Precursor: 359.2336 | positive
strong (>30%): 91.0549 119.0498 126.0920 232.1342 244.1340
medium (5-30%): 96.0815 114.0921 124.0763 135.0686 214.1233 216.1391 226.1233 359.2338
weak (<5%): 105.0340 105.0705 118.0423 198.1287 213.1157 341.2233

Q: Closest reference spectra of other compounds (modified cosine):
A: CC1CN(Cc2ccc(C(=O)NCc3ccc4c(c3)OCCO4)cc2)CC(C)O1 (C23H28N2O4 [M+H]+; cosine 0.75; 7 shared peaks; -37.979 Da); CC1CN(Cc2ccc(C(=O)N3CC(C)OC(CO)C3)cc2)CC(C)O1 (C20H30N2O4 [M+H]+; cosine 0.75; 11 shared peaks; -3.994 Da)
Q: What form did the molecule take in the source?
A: [M+H]+
Q: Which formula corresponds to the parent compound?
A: C21H30N2O3
Q: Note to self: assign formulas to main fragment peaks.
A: 244.1340 C15H18NO2+, 119.0498 C8H7O+, 91.0549 C7H7+
Q: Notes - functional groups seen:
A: amide, alcohol, tertiary amine, benzene ring, piperidine
Q: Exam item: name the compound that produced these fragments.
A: [1-({4-[(4aR,7aS)-octahydrofuro[3,4-b]pyridine-1-carbonyl]phenyl}methyl)piperidin-4-yl]methanol
Q: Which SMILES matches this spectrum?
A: O=C(c1ccc(CN2CCC(CO)CC2)cc1)N1CCCC2COCC21
Q: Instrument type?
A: Bruker timsTOF Pro 2
Q: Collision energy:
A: 40 eV
Q: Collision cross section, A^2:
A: 193.6
